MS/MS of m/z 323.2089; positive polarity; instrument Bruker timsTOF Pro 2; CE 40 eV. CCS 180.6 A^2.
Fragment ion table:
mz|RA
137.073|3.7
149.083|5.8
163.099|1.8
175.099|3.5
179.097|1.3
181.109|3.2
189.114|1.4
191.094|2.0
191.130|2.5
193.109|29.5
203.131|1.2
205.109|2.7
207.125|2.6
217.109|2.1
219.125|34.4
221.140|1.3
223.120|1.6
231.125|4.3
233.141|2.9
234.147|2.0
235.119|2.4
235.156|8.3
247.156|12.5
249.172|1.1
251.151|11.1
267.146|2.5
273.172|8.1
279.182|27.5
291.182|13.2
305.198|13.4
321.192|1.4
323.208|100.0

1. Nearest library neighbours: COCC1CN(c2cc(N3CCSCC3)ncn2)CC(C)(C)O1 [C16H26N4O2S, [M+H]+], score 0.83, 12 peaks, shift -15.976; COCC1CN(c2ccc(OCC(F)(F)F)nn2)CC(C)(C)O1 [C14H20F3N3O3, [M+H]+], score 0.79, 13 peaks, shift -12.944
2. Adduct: [M+H]+
3. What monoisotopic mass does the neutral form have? 322.2005
4. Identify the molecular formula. C16H26N4O3
5. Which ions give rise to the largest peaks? 305.198 C16H25N4O2+; 291.182 C15H23N4O2+; 279.182 C14H23N4O2+; 251.151 C12H19N4O2+; 247.156 C13H19N4O+; 235.156 C12H19N4O+; 219.125 C11H15N4O+; 193.109 C9H13N4O+
6. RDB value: 6
7. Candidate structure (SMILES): COCC1CN(c2cc(N3CCOCC3)ncn2)CC(C)(C)O1
